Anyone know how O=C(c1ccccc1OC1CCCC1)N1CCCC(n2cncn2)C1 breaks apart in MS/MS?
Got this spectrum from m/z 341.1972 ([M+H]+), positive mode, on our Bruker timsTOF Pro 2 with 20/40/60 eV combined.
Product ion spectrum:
intense: 84.081 [C5H10N+] / 121.029 [C7H5O2+] / 189.092 [C12H13O2+] / 273.135 [C14H17N4O2+]
moderate: 93.034 [C6H5O+] / 153.114 [C7H13N4+] / 171.081 [C12H11O+] / 204.102 [C12H14NO2+] / 341.198 [C19H25N4O2+]
faint: 107.049 [C7H7O+] / 128.063 [C10H8+] / 143.086 [C11H11+]
Collision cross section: 179.8
